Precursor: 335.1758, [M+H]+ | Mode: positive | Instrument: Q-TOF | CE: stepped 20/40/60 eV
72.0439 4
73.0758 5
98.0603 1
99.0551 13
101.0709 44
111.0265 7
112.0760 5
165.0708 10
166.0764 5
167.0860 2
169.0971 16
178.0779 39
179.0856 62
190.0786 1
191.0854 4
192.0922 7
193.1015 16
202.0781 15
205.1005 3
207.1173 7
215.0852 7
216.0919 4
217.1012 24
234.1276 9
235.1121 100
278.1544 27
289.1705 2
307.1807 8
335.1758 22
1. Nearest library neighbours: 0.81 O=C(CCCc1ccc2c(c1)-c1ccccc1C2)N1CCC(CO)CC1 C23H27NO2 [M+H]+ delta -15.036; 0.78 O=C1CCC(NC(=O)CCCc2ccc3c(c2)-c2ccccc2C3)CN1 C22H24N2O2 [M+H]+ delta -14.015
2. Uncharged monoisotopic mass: 334.1681
3. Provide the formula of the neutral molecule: C21H22N2O2
4. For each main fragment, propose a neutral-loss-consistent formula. 278.1544 C19H20NO+; 235.1121 C17H15O+; 179.0856 C14H11+; 178.0779 C14H10+; 101.0709 C4H9N2O+
5. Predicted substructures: amide, lactam, benzene ring, piperazine
6. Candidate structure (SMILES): O=C1CN(C(=O)CCCc2ccc3c(c2)-c2ccccc2C3)CCN1
